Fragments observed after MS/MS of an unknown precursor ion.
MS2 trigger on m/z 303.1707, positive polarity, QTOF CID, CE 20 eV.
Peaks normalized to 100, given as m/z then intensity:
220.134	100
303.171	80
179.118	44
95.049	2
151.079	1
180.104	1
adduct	[M+H]+
neutral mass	302.1630
precursor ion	C17H23N2O3+
fragments	220.134 C13H18NO2+; 179.118 C10H15N2O+
formula	C17H22N2O3
rdbe	8
groups	methoxy; tertiary amine; benzene ring; pyrrolidine
name	5-{1-[2-(2-methoxyphenoxy)ethyl]pyrrolidin-2-yl}-3-methyl-1,2-oxazole
smiles	COc1ccccc1OCCN1CCCC1c1cc(C)no1
